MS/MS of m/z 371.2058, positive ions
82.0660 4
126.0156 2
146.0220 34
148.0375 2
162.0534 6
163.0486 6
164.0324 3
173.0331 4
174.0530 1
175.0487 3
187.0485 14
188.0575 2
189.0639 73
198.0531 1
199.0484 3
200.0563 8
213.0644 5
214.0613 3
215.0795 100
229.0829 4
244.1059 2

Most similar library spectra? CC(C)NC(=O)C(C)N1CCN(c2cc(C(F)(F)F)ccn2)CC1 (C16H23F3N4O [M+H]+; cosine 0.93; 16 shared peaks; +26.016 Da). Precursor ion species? [M+H]+. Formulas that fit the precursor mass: C18H25F3N4O (+1.3 ppm), C12H27FN6O6 (+2.5 ppm), C20H26N4O3 (-5.3 ppm); 55 CHNOPSFCl formulas within 10 ppm. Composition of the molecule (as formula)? C18H25F3N4O. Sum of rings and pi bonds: 7. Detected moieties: amide; tertiary amine; pyridine; piperazine; trifluoromethyl. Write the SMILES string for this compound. O=C(CN1CCN(c2cc(C(F)(F)F)ccn2)CC1)N1CCCCCC1. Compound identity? 1-(azepan-1-yl)-2-{4-[4-(trifluoromethyl)pyridin-2-yl]piperazin-1-yl}ethan-1-one. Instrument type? Bruker timsTOF Pro 2. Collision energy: 60 eV. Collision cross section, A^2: 193.7.
